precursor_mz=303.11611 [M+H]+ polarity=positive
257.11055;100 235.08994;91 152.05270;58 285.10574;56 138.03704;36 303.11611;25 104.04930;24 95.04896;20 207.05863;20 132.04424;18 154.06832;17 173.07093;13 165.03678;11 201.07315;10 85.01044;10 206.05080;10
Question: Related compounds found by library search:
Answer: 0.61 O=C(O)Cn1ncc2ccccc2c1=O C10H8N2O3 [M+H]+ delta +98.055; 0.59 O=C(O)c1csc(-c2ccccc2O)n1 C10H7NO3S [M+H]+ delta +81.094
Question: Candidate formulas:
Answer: C16H18N2O2S (-0.2 ppm), C15H20ClFO3 (+1.1 ppm), C24H14 (-2.4 ppm); 25 CHNOPSFCl formulas within 5 ppm
Question: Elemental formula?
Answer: C16H18N2O2S
Question: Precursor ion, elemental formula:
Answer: C16H19N2O2S+
Question: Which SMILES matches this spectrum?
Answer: CCc1ccc(C(C)=NNC(=O)C(O)c2ccccc2)s1
Question: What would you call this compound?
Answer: N'-[1-(5-ethyl-2-thienyl)ethylidene]-2-hydroxy-2-phenylacetohydrazide
Question: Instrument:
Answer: Orbitrap ID-X, MSn scans merged into one pseudo-MS2
Question: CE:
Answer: stepped or merged NCE 15/20/30/40/60
